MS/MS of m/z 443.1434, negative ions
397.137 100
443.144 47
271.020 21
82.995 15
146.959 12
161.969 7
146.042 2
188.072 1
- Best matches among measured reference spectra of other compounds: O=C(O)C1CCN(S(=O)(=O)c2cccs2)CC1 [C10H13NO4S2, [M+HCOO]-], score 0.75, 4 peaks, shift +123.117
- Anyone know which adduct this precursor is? [M+HCOO]-
- Which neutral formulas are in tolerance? C17H26N4O3S2 (+1.4 ppm), C17H20F6N2O2 (+5.8 ppm), C20H20ClFN6 (+7.5 ppm), C20H19F5N2O (+8.6 ppm); 144 CHNOPSFCl formulas within 10 ppm
- Which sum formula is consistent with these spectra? C17H26N4O3S2
- Assign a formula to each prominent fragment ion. 397.137 C17H25N4O3S2-, 161.969 C4H4NO2S2-, 146.959 C4H3O2S2-, 82.995 C4H3S-
- how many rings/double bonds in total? 7
- SMILES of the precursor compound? C1CN(C(=O)NCC2CCN(S(=O)(=O)c3cccs3)C2)C2CCN1CC2
- MS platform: Bruker timsTOF Pro 2
- Which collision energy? stepped 20/40/60 eV
- Collision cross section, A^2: 210.0
